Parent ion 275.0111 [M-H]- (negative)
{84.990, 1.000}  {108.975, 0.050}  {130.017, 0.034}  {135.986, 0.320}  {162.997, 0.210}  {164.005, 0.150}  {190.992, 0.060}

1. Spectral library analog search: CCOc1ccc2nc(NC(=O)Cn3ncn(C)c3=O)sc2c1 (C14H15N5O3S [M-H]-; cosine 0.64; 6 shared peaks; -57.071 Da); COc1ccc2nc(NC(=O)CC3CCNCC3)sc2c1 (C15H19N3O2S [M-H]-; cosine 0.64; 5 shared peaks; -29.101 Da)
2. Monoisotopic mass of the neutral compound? 276.0180
3. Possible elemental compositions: C10H7F3N2O2S (+1.2 ppm), C10H10FO6P (-5.5 ppm), C11H10ClFO5 (-6.2 ppm), C10H2F2N6O2 (-8.5 ppm); 53 CHNOPSFCl formulas within 10 ppm
4. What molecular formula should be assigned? C10H7F3N2O2S
5. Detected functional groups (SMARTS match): amide, benzene ring, thiazole, trifluoromethyl
6. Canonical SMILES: CC(=O)Nc1nc2ccc(OC(F)(F)F)cc2s1
7. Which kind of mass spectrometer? Bruker timsTOF Pro 2
8. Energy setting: 60 eV
9. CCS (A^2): 150.0
